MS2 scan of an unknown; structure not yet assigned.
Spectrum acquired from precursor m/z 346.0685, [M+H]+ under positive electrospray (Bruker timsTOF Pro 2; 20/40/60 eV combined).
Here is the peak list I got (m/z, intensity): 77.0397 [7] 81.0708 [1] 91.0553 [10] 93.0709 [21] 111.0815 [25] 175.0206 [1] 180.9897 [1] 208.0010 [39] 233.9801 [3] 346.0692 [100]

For [M+H]+ the neutral molecule weighs 346.0685 - 1.0073 = 345.0612.
Mass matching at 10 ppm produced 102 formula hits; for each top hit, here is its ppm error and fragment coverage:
C9H12F4N5O3P -0.5 ppm, 100%
C10H12ClF4N5O2 -1.0 ppm, 100%
C12H12FN3O8 +1.1 ppm, 100%
C16H15N3O2S2 +1.9 ppm, 100%
C9H13F2N3O9 -2.2 ppm, 100%
Coverage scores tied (C16H15N3O2S2, C12H12FN3O8); formula set to C16H15N3O2S2 (+1.9 ppm, RDBE 11).
Sub-formulas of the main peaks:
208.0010 C8H6N3S2+, loss of C8H10O2
111.0815 C7H11O+, loss of C9H5N3OS2
93.0709 C7H9+, loss of C9H7N3O2S2
91.0553 C7H7+, loss of C9H9N3O2S2
77.0397 C6H5+, loss of C10H11N3O2S2; phenyl
The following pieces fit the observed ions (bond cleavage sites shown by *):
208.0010 *Nc1nc2ccc3scnc3c2s1
111.0815 *C1OCC2CCCC21
These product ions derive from O=C(Nc1nc2ccc3scnc3c2s1)C1OCC2CCCC21, molecular formula C16H15N3O2S2.
